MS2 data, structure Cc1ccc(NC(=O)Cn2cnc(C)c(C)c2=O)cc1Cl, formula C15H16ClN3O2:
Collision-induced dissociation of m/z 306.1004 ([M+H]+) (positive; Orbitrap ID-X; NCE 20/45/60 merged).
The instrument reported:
"Mass","INTENSITY","annotation"
"68.0492","0.046",""
"69.0333","0.020",""
"70.0649","0.039",""
"98.0599","0.112",""
"119.0728","0.022","C8H9N+"
"125.0708","0.862","C6H9N2O+"
"137.0710","0.060","C7H9N2O+"
"147.0679","0.053",""
"154.0418","0.075","C8H9ClN+"
"155.0815","0.030",""
"165.0659","0.031","C8H9N2O2+"
"306.1003","1.000","C15H17ClN3O2+"
